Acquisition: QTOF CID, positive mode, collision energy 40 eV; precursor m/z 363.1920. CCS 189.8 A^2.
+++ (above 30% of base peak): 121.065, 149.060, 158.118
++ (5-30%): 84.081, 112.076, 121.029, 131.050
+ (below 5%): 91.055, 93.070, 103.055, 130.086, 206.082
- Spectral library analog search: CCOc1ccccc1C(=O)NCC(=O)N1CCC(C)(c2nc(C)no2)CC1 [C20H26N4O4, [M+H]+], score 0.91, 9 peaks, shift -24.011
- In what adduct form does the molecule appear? [M+H]+
- Formula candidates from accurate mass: C19H26N2O5 (+1.5 ppm), C22H25F3O (-2.8 ppm), C16H30ClF3O3 (+3.2 ppm), C14H27ClN6O3 (+3.9 ppm), C14H24F2N6O3 (-8.5 ppm); 57 CHNOPSFCl formulas within 10 ppm
- So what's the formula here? C19H26N2O5
- Assigned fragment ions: 158.118 C8H16NO2+, 149.060 C9H9O2+, 131.050 C9H7O+, 121.065 C8H9O+, 121.029 C7H5O2+, 112.076 C6H10NO+, 93.070 C7H9+, 84.081 C5H10N+
- Structure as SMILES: CCOC(=O)C1CCN(C(=O)CNC(=O)c2ccccc2OCC)CC1
